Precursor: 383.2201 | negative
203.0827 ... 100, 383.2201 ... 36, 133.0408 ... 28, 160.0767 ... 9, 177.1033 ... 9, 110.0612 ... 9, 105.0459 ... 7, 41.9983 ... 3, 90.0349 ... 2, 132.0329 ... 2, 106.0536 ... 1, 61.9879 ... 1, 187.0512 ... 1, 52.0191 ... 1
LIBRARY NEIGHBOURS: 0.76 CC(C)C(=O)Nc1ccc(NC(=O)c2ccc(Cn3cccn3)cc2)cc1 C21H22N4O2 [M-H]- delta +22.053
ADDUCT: [M-H]-
FORMULA: C20H28N6O2
PRECURSOR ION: C20H27N6O2-
FRAGMENTS: 203.0827 C11H11N2O2-; 177.1033 C10H13N2O-; 160.0767 C10H10NO-; 133.0408 C7H5N2O-; 110.0612 C6H8NO-; 105.0459 C6H5N2-
SMILES: CC(C)C(=O)Nc1ccc(NC(=O)N2CCN(Cc3nccn3C)CC2)cc1
INSTRUMENT: Orbitrap ID-X, MSn scans merged into one pseudo-MS2
COLLISION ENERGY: NCE 20/40/45/60 merged
